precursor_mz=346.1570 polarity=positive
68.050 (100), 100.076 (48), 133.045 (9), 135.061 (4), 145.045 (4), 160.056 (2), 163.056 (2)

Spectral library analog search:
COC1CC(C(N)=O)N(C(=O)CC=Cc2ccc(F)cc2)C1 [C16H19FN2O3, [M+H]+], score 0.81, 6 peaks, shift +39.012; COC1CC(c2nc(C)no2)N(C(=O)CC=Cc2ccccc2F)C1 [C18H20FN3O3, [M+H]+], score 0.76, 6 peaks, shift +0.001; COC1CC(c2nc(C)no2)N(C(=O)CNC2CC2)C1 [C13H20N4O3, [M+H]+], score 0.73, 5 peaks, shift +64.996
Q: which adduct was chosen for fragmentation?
[M+H]+
Exact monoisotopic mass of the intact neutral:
345.1489
Candidate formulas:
C13H23F4N3OS (-0.2 ppm), C18H20FN3O3 (+2.5 ppm), C16H20ClN7 (+8.3 ppm); 58 CHNOPSFCl formulas within 10 ppm
Which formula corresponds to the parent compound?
C18H20FN3O3
Candidate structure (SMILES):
COC1CC(c2nnc(C3CC3c3ccc(F)cc3)o2)N(C(C)=O)C1
Instrument:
Bruker timsTOF Pro 2
Collision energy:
60 eV
CCS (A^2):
187.1
